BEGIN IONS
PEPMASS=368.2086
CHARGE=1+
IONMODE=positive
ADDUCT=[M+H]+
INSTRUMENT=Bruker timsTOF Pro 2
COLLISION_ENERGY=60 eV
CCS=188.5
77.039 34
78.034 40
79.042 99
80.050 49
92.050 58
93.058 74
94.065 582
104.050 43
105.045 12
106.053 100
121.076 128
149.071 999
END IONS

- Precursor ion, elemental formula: C20H26N5O2+
- Exercise: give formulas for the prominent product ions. 149.071 C8H9N2O+, 121.076 C7H9N2+, 94.065 C6H8N+
- The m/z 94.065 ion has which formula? C6H8N+
- Product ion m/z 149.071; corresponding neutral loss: C12H17N3O
- Formula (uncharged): C20H25N5O2
- Which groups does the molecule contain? amide; aniline nitrogen; pyridine; piperidine
- Compound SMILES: Cc1ccnc(NC(=O)C2CCN(C(=O)c3ccc(N(C)C)nc3)CC2)c1
